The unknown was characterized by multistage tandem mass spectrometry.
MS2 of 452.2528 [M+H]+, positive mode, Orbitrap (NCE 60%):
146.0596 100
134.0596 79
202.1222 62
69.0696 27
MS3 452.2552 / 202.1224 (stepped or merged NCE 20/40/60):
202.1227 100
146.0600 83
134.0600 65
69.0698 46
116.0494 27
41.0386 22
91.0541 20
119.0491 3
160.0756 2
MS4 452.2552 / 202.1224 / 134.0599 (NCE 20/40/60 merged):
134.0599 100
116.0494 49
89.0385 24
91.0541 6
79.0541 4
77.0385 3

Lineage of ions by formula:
C26H34N3O4+, minus C13H18N2O3 gives C13H16NO+, minus C5H8 gives C8H8NO+
Provide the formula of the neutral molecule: C26H33N3O4. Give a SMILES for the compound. N1(C(C(=O)Nc2cccc(OCCN3CCOCC3)c2)C(C)CC)Cc2ccccc2C1=O.
